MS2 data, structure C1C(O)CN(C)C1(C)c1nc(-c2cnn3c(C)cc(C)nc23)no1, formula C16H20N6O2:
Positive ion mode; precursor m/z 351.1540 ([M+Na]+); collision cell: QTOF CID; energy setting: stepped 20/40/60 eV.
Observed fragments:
TALL, > 30 %: 351.154 [C16H20N6NaO2+], 114.092 [C6H12NO+], 238.071 [C10H9N5NaO+], 96.081 [C6H10N+], 195.065. MEDIUM, 5–30 %: 210.077 [C11H8N5+]. SHORT, ≤ 5 %: 136.074 [C6H11NNaO+], 80.050 [C5H6N+].
CCS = 252.1
